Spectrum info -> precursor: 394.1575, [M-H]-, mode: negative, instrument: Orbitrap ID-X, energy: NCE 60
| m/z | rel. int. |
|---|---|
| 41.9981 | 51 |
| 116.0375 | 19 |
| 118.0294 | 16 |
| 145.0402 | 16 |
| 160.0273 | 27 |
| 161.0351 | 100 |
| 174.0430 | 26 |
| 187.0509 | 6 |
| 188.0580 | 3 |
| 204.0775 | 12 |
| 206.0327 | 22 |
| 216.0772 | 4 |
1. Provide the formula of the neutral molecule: C22H22FN3O3
2. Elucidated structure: O=C(c1ccc(F)cc1)C1CCN(CCn2c(=O)[nH]c3ccccc3c2=O)CC1
3. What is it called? Ketanserin
